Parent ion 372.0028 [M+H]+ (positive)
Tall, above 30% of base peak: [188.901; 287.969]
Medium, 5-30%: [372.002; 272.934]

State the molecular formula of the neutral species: C13H14BrN3O3S
Give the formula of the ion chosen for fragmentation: C13H15BrN3O3S+
Main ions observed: 287.969 C10H11BrNO2S+; 188.901 C5H2BrOS+
Annotated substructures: amide; methoxy; pyrrolidine; thiophene; aryl bromide
Compound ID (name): 2-[(2R,4S)-1-(5-bromothiophene-3-carbonyl)-4-methoxypyrrolidin-2-yl]-5-methyl-1,3,4-oxadiazole
Structure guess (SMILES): COC1CC(c2nnc(C)o2)N(C(=O)c2csc(Br)c2)C1
Instrument: Bruker timsTOF Pro 2
Energy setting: 20 eV
